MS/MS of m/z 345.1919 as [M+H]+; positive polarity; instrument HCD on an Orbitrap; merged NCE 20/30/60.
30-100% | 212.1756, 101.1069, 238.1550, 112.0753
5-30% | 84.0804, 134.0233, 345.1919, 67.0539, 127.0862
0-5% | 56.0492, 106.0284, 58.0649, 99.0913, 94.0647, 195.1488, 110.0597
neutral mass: 344.1848
candidate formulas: C16H26F2N4S (0.0 ppm), C18H24N4O3 (-0.6 ppm), C10H28N6O5S (+1.3 ppm), C13H25ClN8O (+1.9 ppm), C15H30F2O4S (+3.9 ppm); 22 CHNOPSFCl formulas within 5 ppm
formula: C18H24N4O3
fragments: 238.1550 C12H20N3O2+; 212.1756 C11H22N3O+; 112.0753 C6H10NO+; 101.1069 C5H13N2+; 84.0804 C5H10N+
diagnostic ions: 84.0804 = tetrahydropyridinium (piperidine type)
groups: amide, tertiary amine, piperidine, piperazine, furan
smiles: CN1CCN(C(=O)C2CCN(C(=O)c3cc4occc4[nH]3)CC2)CC1
